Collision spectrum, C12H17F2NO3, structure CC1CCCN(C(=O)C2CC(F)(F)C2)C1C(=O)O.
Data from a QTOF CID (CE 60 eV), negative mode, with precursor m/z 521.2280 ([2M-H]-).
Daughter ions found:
abundant: m/z 176.1077 [C11H14NO-]	196.1142 [C11H15FNO-]	142.0878 [C7H12NO2-]
less abundant: m/z 134.0613 [C8H8NO-]
low abundance: m/z 148.1140	124.0763 [C7H10NO-]	202.0870 [C12H12NO2-]	148.0761 [C9H10NO-]	120.0440 [C7H6NO-]
CCS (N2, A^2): 216.3
